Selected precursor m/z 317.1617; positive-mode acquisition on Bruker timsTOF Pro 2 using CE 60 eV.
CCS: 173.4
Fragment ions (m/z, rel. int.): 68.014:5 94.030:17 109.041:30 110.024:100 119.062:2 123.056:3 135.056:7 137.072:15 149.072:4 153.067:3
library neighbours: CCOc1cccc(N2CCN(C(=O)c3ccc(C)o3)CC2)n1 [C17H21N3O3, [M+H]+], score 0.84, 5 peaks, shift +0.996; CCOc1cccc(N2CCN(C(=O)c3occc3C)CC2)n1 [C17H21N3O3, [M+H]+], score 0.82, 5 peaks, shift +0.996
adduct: [M+H]+
formula: C16H20N4O3
smiles: CCOc1cccc(N2CCN(C(=O)c3ncoc3C)CC2)n1
